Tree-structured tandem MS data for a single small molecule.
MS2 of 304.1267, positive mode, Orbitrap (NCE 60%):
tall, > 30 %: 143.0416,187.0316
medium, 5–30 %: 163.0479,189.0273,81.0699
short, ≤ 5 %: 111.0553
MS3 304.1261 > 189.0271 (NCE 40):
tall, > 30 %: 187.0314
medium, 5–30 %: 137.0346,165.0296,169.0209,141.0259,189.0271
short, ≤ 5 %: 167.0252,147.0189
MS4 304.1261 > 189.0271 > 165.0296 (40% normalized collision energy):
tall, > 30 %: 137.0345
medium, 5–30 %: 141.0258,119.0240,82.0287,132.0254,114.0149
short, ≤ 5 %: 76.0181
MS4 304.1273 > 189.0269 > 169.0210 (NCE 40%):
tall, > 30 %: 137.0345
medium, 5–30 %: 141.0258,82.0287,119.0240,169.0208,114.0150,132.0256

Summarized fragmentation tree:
C13H17F3N3O2+ -(C6H13NO)-> C7H4F3N2O+ -(FH)-> C7H3F2N2O+
{"adduct": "[M+H]+", "formula": "C13H16F3N3O2", "smiles": "O=C(Nc1ccc(C(F)(F)F)nc1)NC1(CO)CCCC1"}
